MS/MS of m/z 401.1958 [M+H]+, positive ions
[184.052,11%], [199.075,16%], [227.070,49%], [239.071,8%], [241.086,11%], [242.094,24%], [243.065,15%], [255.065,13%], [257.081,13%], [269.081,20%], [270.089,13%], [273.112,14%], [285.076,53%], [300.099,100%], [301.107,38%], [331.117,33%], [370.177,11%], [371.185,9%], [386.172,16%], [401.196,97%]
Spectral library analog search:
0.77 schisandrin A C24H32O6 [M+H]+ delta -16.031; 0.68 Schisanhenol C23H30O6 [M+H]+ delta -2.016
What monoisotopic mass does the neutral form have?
400.1886
Formula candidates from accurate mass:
C23H28O6 (-0.2 ppm), C22H23F3N4 (+2.6 ppm), C12H30ClN8O3P (+4.6 ppm); 49 CHNOPSFCl formulas within 5 ppm
What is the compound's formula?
C23H28O6
Formula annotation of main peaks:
386.172 C22H26O6+; 331.117 C18H19O6+; 301.107 C17H17O5+; 300.099 C17H16O5+; 285.076 C16H13O5+; 269.081 C16H13O4+; 242.094 C15H14O3+; 199.075 C13H11O2+
Neutral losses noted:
CH3 (a methyl radical) to 386.172
Class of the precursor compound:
Phenylpropanoids and polyketides > Tannins > Hydrolyzable tannins
Structure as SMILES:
O(C)c1c(OC)c(OC)cc2c1-c1c(cc3c(c1OC)OCO3)CC(C)C(C)C2
What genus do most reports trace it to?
Schisandra
Instrument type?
Orbitrap ID-X, MSn scans merged into one pseudo-MS2
CE:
stepped or merged NCE 20/30/40/60
